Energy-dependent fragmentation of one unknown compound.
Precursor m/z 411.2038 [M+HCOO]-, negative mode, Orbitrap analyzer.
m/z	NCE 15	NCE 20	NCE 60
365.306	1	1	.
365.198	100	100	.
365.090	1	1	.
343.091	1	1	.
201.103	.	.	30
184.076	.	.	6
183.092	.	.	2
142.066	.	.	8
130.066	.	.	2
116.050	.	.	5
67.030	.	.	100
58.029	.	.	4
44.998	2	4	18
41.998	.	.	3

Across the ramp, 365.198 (C21H25N4O2-) is the base peak at the low end and 67.030 (C3H3N2-) at the high end.
- Fragment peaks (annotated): 365.198 C21H25N4O2-; 201.103 C12H13N2O-; 67.030 C3H3N2-
- Give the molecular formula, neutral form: C21H26N4O2
- Elucidated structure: O=C(CCCc1c[nH]c2ccccc12)NC1CC(Cn2ccnc2)CC1O
